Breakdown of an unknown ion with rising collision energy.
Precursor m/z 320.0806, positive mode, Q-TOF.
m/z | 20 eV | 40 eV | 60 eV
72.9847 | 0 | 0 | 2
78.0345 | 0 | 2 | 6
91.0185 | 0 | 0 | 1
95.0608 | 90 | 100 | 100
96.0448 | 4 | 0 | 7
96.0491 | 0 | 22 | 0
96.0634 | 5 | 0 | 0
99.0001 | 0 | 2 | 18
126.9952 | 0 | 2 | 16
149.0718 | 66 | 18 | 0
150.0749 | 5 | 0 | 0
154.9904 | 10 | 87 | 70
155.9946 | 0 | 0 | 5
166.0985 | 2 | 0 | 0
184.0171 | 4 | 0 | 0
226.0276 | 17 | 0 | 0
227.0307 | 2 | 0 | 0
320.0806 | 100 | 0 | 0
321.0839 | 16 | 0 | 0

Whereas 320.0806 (C15H15ClN3O3+) is the most intense fragment under gentle conditions, 95.0608 (C5H7N2+) prevails under harsh ones.
Determine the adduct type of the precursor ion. [M+H]+
Product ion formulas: 226.0276 C10H9ClNO3+, 154.9904 C7H4ClO2+, 149.0718 C8H9N2O+, 126.9952 C6H4ClO+, 99.0001 C5H4Cl+, 95.0608 C5H7N2+
From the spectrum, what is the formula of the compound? C15H14ClN3O3
Canonical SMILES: O=C(CCNC(=O)c1ccc(O)c(Cl)c1)Nc1ccncc1
